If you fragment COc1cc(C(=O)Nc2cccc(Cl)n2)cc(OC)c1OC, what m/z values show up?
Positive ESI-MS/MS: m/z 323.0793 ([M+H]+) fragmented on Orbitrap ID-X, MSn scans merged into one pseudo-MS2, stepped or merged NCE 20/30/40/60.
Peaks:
m_z 95.0364, rel_int 6
m_z 152.0465, rel_int 4
m_z 195.0650, rel_int 10, assignment C10H11O4+
m_z 197.0708, rel_int 15
m_z 198.0786, rel_int 4
m_z 226.0737, rel_int 30, assignment C13H10N2O2+
m_z 228.0529, rel_int 5
m_z 253.0608, rel_int 3, assignment C14H9N2O3+
m_z 257.0555, rel_int 16, assignment C13H9N2O4+
m_z 271.0714, rel_int 8, assignment C14H11N2O4+
m_z 287.1026, rel_int 100, assignment C15H15N2O4+
m_z 323.0790, rel_int 7, assignment C15H16ClN2O4+
